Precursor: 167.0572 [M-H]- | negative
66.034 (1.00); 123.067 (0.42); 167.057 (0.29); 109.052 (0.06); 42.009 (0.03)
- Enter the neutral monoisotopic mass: 168.0647
- Candidate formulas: C6H8N4O2 (-1.5 ppm)
- What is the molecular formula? C6H8N4O2
- Neutral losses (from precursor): CO2 (carbon dioxide) to 123.067
- Substructures: carboxylic acid
- Give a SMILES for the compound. O=C(O)Cn1nnnc1C1CC1
- Instrument: Orbitrap ID-X
- Collision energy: NCE 15/20/60 merged
